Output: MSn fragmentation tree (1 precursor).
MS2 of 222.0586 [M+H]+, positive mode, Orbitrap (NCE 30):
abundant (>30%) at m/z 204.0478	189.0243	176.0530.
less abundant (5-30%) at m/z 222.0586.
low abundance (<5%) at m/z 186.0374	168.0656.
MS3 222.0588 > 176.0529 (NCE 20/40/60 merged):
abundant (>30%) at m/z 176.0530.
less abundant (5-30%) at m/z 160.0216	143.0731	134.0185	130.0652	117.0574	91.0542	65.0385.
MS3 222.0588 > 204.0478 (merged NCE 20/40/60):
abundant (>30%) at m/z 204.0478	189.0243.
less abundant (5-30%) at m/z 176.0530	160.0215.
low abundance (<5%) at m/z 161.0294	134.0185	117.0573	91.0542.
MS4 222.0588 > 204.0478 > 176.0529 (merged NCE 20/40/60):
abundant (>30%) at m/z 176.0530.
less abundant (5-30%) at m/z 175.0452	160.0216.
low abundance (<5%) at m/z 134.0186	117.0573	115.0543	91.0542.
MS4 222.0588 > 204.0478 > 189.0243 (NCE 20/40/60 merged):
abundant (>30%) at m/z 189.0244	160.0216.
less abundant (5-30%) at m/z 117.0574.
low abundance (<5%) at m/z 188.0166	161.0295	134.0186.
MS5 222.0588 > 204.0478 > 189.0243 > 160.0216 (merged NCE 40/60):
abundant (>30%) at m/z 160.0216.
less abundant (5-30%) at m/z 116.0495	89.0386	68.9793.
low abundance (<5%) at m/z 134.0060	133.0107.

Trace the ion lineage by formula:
C11H12NO2S+ -(CH2O2)-> C10H10NS+
C11H12NO2S+ -(H2O)-> C11H10NOS+ -(CO)-> C10H10NS+
C11H12NO2S+ -(H2O)-> C11H10NOS+ -(CH3)-> C10H7NOS+ -(CHO)-> C9H6NS+
Formula	C11H11NO2S
Smiles	c1cc(-n2c(C)ccc2C)c(C(=O)O)s1
